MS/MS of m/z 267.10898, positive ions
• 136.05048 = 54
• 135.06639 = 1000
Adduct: [M+H]+
Candidate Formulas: C11H14N4O4 (+0.7 ppm), C11H22O3S2 (+2.5 ppm), C12H10N8 (-4.3 ppm); 7 CHNOPSFCl formulas within 5 ppm
Formula: C11H14N4O4
Rdbe: 7
Class: Nucleosides, nucleotides, and analogues > Imidazole4,5-cpyridine ribonucleosides and ribonucleotides
Smiles: Nc1nccc2c1ncn2C1OC(CO)C(O)C1O
Name: (2R,3S,4R,5R)-2-(hydroxymethyl)-5-(4-imino-5H-imidazo[4,5-c]pyridin-1-yl)oxolane-3,4-diol
Instrument: Orbitrap ID-X
Collision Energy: 60% (normalized)
